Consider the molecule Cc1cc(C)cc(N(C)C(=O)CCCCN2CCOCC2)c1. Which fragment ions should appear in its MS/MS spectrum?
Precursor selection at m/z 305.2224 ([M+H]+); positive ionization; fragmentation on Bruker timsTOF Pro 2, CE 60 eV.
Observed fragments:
162.0921	12
147.0688	6
136.1126	23
134.0970	100
126.0920	12
121.0893	87
120.0816	23
119.0735	7
118.0656	3
107.0860	10
105.0706	66
103.0549	17
98.0973	4
91.0550	11
79.0551	22
77.0395	19
Ion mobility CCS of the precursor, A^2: 181.1
